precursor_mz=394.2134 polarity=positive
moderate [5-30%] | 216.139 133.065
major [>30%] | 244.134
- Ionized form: [M+H]+
- Which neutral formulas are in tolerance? C23H27N3O3 (+2.2 ppm), C17H29F2N3O5 (-3.6 ppm), C13H25F6N7 (-3.7 ppm), C18H33F2N3S2 (-5.8 ppm); 61 CHNOPSFCl formulas within 10 ppm
- What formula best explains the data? C23H27N3O3
- Which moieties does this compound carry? amide; benzene ring; piperidine
- Identify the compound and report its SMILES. Cc1cc(C)cc(C(=O)N2CCCCC2C(=O)NCc2cccc(C(N)=O)c2)c1
- Instrument: Bruker timsTOF Pro 2
- Energy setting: 20 eV
- Collision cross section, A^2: 193.4
